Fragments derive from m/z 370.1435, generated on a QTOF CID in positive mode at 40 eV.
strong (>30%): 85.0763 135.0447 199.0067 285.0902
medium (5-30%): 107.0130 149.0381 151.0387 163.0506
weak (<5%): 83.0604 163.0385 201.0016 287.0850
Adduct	[M+H]+
Neutral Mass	369.1358
Precursor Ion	C16H24N3O5S+
Fragments	285.0902 C12H17N2O4S+; 199.0067 C8H7O4S+; 135.0447 C8H7O2+; 107.0130 C6H3O2+; 85.0763 C4H9N2+
Formula	C16H23N3O5S
Rdbe	7
Groups	sulfonamide, urea, benzene ring, piperazine
Smiles	CCCNC(=O)N1CCN(S(=O)(=O)c2ccc3c(c2)OCCO3)CC1
